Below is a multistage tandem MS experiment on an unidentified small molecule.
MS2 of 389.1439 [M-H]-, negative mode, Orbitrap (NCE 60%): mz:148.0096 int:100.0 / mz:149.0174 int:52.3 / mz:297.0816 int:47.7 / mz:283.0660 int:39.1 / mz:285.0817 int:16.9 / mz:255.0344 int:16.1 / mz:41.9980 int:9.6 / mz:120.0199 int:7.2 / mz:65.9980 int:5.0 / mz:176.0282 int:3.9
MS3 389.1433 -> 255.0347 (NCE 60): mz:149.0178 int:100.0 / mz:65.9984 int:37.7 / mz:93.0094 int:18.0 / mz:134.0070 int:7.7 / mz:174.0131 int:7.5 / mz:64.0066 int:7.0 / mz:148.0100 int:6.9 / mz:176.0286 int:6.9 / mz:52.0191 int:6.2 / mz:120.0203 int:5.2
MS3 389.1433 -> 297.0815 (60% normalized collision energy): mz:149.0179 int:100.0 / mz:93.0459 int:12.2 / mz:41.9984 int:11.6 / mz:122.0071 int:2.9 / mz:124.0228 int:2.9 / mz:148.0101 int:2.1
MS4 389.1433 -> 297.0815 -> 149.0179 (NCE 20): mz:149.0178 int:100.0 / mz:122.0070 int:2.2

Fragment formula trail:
C22H21N4OS- -(C10H14)-> C12H7N4OS-
C22H21N4OS- -(C7H8)-> C15H13N4OS-
Chemical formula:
C22H22N4OS
Write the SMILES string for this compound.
c1ccc(CCN=Cc2c(CCC)[nH]n(-c3nc4ccccc4s3)c2=O)cc1
